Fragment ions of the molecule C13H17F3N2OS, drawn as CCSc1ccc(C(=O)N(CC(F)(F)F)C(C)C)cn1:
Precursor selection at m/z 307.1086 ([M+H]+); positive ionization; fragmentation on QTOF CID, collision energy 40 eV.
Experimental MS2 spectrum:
# s over 30%
237.031 [C8H8F3N2OS+]
# m 5 to 30%
265.062 [C10H12F3N2OS+] 126.017 [C3H3F3NO+] 203.044 140.017 [C6H6NOS+] 217.025 [C8H7F2N2OS+] 78.034 [C5H4N+] 106.065
Collision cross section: 168.0
